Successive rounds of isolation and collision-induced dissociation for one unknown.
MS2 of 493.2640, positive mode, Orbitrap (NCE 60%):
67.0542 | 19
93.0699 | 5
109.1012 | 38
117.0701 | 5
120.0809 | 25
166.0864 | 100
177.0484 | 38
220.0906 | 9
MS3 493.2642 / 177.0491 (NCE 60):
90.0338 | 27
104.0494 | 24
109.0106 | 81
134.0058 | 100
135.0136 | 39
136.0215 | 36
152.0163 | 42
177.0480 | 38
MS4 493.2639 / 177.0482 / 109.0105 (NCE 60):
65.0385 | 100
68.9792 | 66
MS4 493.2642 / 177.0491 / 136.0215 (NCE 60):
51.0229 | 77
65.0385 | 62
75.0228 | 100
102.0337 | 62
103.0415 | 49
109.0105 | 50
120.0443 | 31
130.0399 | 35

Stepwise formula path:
C28H37N4O2S+, minus C19H28N2O2 gives C9H9N2S+, minus C2H3N gives C7H6NS+
What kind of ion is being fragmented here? [M+H]+
Molecular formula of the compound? C28H36N4O2S
Which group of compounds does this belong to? Diazinanes / Piperazines
Any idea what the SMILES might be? O=C1C2C3CCC(C3)C2C(=O)N1CC1CCCCC1CN1CCN(c2nsc3ccccc23)CC1
Structure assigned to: Lurasidone
